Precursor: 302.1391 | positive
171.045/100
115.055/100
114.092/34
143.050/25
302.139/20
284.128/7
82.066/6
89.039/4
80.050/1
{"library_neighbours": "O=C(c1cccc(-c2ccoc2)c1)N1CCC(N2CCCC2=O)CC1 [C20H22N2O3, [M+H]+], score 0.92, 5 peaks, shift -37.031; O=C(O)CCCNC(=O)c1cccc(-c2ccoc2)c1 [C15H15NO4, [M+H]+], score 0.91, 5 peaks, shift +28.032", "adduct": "[M+H]+", "candidate_formulas": "C8H21FN5O4P (+1.0 ppm), C17H19NO4 (+1.4 ppm), C18H15N5 (-3.1 ppm), C10H16FN7O3 (+6.5 ppm), C10H24NO7P (+9.2 ppm); 32 CHNOPSFCl formulas within 10 ppm", "formula": "C17H19NO4", "fragments": "284.128 C17H18NO3+; 171.045 C11H7O2+; 143.050 C10H7O+; 115.055 C9H7+; 114.092 C6H12NO+; 89.039 C7H5+; 82.066 C5H8N+", "rdbe": "9", "smiles": "COC1CC(CO)N(C(=O)c2cccc(-c3ccoc3)c2)C1", "name": "[(2S,4S)-1-[3-(furan-3-yl)benzoyl]-4-methoxypyrrolidin-2-yl]methanol", "instrument": "Bruker timsTOF Pro 2", "collision_energy": "20/40/60 eV combined", "ccs": "173.6"}
